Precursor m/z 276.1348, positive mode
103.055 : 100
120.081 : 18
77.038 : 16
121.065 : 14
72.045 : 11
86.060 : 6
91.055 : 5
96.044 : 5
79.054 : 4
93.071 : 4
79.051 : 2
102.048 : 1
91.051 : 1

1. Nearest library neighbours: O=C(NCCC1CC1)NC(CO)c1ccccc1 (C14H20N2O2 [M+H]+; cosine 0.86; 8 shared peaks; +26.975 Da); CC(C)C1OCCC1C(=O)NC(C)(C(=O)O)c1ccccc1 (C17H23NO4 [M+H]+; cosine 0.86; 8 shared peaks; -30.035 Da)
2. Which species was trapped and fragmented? [M+H]+
3. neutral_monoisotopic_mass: 275.1270
4. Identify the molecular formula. C14H17N3O3
5. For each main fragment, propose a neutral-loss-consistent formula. 121.065 C8H9O+, 120.081 C8H10N+, 103.055 C8H7+, 96.044 C5H6NO+, 91.055 C7H7+, 79.054 C6H7+, 77.038 C6H5+, 72.045 C3H6NO+
6. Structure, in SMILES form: Cc1noc(C)c1NC(=O)NC(CO)c1ccccc1
7. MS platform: Bruker timsTOF Pro 2
8. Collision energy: 40 eV
9. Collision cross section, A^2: 162.3
